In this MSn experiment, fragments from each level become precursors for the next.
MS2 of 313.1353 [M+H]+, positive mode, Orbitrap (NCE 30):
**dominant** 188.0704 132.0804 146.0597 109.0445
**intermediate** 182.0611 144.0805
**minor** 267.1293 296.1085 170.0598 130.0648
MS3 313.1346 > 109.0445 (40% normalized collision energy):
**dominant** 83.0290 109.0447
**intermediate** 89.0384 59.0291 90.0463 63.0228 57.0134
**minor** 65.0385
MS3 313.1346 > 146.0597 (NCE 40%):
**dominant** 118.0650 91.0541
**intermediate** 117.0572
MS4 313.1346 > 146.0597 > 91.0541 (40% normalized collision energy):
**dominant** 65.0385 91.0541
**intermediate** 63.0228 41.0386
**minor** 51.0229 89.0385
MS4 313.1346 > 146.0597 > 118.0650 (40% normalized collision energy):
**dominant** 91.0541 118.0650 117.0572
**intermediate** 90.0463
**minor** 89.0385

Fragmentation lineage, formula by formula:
C18H18FN2O2+ -(C11H12N2O2)-> C7H6F+
C18H18FN2O2+ -(C9H10FNO)-> C9H8NO+ -(C2HNO)-> C7H7+
C18H18FN2O2+ -(C9H10FNO)-> C9H8NO+ -(CO)-> C8H8N+
1. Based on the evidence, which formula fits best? C18H17FN2O2
2. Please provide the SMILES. C(c1c[nH]c2ccccc12)C(NCc1ccccc1F)C(=O)O
3. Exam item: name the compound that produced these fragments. N-(2-fluorobenzyl)tryptophan
